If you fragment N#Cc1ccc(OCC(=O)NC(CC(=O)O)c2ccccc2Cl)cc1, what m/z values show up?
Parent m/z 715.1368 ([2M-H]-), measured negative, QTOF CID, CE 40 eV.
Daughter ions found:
n,m/z,int
1,357.0653,100
2,175.0522,36
3,118.0300,14
4,117.0454,6
5,198.0329,3
Collision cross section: 256.6
